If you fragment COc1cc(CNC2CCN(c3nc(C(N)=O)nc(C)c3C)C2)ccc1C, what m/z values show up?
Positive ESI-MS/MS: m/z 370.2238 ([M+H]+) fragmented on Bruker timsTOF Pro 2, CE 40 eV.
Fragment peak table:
135.081   100
105.070   6
236.150   6
120.058   4
191.130   3
163.100   3
103.055   2
219.124   2
Ion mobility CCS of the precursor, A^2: 192.4
